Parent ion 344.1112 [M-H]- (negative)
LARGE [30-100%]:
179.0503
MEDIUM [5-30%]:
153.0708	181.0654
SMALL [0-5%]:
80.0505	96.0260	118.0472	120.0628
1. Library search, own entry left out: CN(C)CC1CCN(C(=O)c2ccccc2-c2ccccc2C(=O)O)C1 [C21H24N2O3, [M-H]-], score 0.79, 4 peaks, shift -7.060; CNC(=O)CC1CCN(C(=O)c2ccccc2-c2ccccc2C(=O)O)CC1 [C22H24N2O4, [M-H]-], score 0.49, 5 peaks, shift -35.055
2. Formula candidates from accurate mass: C19H17F2NO3 (+2.4 ppm), C9H18F3N7O2S (-2.9 ppm), C16H24ClNO3S (+5.6 ppm), C14H16ClN9 (-9.4 ppm), C17H16F5NO (+9.5 ppm); 67 CHNOPSFCl formulas within 10 ppm
3. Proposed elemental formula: C19H17F2NO3
4. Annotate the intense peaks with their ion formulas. 181.0654 C13H9O-, 179.0503 C13H7O-, 153.0708 C12H9-, 120.0628 C5H8F2N-, 118.0472 C5H6F2N-
5. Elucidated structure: O=C(O)c1ccccc1-c1ccccc1C(=O)N1CCCC(F)(F)C1
6. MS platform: Bruker timsTOF Pro 2
7. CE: 40 eV
8. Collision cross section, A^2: 175.3
